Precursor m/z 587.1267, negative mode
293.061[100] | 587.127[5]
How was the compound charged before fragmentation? [2M-H]-
Predicted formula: C13H14N2O4S
Elemental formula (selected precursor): C26H27N4O8S2-
Instrument: Bruker timsTOF Pro 2
Energy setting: 20 eV
CCS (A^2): 218.7
